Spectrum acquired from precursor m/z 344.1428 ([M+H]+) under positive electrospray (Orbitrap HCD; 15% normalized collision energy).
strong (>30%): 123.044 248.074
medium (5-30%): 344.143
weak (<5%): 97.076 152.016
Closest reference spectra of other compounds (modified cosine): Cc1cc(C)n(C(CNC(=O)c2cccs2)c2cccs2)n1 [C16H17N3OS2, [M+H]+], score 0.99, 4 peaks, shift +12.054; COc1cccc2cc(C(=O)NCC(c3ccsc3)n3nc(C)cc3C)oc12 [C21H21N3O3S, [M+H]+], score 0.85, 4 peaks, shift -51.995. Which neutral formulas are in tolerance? C18H21N3O2S (+0.2 ppm), C16H15F2N7 (-0.5 ppm), C10H23ClFN7OS (-0.6 ppm), C16H26NO3PS (-4.6 ppm); 29 CHNOPSFCl formulas within 5 ppm. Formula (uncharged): C18H21N3O2S. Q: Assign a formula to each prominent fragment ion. 248.074 C13H14NO2S+, 123.044 C7H7O2+. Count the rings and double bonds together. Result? 10. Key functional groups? amide; furan; thiophene; pyrazole. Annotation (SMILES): Cc1cc(C)n(C(CNC(=O)c2cc(C)oc2C)c2cccs2)n1.
